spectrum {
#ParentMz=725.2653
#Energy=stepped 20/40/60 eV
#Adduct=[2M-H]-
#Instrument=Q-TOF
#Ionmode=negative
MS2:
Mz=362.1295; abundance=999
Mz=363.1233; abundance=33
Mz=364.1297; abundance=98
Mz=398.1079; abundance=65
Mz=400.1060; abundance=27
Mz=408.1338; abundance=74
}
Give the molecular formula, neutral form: C16H21N5O3S
Resolved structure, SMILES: CCC(=O)Nc1ccc(S(=O)(=O)N2CCCC(n3cncn3)C2)cc1
